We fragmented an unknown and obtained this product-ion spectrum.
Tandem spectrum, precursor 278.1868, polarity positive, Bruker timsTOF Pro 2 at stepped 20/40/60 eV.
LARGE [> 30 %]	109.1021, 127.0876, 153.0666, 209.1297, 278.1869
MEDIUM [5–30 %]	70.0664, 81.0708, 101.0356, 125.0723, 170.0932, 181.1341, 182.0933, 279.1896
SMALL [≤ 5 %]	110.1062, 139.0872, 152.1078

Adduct [M+H]+ -> M = 278.1868 - 1.0073 = 277.1795 Da
There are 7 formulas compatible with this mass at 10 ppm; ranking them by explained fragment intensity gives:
C15H23N3O2 +1.8 ppm, 96%
C8H20FN9O +7.4 ppm, 91%
C8H23N9S -0.7 ppm, 74%
The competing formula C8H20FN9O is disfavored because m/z 101.0356, explained by C15H23N3O2 as C3H5N2O2+, is not a subformula ion of it.
C15H23N3O2 accounts for the largest share of fragment intensity and is selected (+1.8 ppm, RDBE 6).
Going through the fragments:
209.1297 C11H17N2O2+, loss of C4H7N
182.0933 C8H12N3O2+, loss of C7H12
181.1341 C10H17N2O+, loss of C5H7NO
153.0666 C7H9N2O2+, loss of C8H15N
127.0876 C6H11N2O+, loss of C9H13NO
109.1021 C8H13+, loss of C7H11N3O2
70.0664 C4H8N+, loss of C11H16N2O2
Substructures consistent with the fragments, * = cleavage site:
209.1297 *C(=O)CN(*)C(=O)NC1CC12CCCCC2
182.0933 *C(*)NC(=O)N1CC(=O)N(C2CC2)C1
153.0666 *C(=O)N1CC(=O)N(C2CC2)C1
127.0876 *N1CC(=O)N(C2CC2)C1
Identification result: 3-cyclopropyl-4-oxo-N-{spiro[2.5]octan-1-yl}imidazolidine-1-carboxamide (C15H23N3O2) with SMILES O=C(NC1CC12CCCCC2)N1CC(=O)N(C2CC2)C1.
